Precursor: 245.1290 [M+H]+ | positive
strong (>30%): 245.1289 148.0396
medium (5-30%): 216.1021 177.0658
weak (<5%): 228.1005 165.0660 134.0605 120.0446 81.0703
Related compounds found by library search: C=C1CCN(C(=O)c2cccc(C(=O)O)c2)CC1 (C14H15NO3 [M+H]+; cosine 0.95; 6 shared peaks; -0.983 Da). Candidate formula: C14H16N2O2. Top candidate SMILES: C=C1CCN(C(=O)c2ccc(C(N)=O)cc2)CC1. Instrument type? Bruker timsTOF Pro 2. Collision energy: 20 eV. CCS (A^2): 158.8.
